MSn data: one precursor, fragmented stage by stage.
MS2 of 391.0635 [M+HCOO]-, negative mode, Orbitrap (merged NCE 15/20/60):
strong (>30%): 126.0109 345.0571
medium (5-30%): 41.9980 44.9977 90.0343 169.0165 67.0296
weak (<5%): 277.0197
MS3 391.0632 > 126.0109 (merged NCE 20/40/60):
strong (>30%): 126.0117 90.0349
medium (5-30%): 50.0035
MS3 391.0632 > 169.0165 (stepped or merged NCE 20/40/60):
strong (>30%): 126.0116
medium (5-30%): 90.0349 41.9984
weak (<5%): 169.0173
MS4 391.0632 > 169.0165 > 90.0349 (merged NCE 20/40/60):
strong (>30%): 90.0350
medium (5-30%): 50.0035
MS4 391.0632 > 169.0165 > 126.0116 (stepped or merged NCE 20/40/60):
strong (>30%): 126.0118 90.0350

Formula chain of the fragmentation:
C17H16ClN4O3S- -(C11H11N3O3S)-> C6H5ClN-
C17H16ClN4O3S- -(C10H10N2O2S)-> C7H6ClN2O- -(CH2ClNO)-> C6H4N-
C17H16ClN4O3S- -(C10H10N2O2S)-> C7H6ClN2O- -(CHNO)-> C6H5ClN-
FORMULA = C16H15ClN4OS
SMILES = c1cnn(C(CNC(=O)Nc2ccccc2Cl)c2ccsc2)c1
